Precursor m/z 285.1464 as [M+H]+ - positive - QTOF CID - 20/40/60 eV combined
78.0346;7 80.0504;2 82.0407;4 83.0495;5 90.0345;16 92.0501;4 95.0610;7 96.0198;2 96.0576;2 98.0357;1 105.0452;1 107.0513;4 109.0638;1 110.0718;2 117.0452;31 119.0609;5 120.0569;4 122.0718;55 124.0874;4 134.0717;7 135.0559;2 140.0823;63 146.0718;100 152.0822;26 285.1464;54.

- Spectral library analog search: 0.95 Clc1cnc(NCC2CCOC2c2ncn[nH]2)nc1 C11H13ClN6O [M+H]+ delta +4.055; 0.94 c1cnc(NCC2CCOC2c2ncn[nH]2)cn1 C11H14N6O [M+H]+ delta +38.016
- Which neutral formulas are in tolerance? C11H25O6P (+0.9 ppm), C16H19F3O (+1.1 ppm), C14H16N6O (+2.0 ppm), C13H20F4O2 (-2.9 ppm), C11H22F2N2O2S (+7.5 ppm); 26 CHNOPSFCl formulas within 10 ppm
- Formula: C14H16N6O
- PRECURSOR_FORMULA: C14H17N6O+
- The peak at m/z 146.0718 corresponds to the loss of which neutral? C6H9N3O
- Molecular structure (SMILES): Cc1ccc(NCC2CCOC2c2ncn[nH]2)nc1C#N
